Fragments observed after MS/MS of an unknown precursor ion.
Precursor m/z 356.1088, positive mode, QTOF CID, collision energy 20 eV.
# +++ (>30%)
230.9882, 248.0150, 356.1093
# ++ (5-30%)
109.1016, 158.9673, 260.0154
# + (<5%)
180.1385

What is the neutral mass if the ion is [M+H]+? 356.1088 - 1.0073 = 355.1015 Da.
Accurate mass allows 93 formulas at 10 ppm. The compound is C17H22ClNO3S (+1.8 ppm, 7 rings plus double bonds).
Diagnostic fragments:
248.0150 C9H11ClNO3S+, loss of C8H12
230.9882 C9H8ClO3S+, loss of C8H15N
180.1385 C11H18NO+, loss of C6H5ClO2S
158.9673 C6H4ClOS+, loss of C11H19NO2
109.1016 C8H13+, loss of C9H10ClNO3S
Pieces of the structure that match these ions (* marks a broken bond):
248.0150 *NC(=O)CCS(=O)(=O)c1ccc(Cl)cc1
230.9882 *C(=O)CCS(=O)(=O)c1ccc(Cl)cc1
180.1385 *CCC(=O)NCCC1=CCCCC1
109.1016 *CCC1=CCCCC1
Assigned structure C1CCCC=C1CCNC(=O)CCS(=O)(=O)c1ccc(Cl)cc1; molecular formula C17H22ClNO3S.
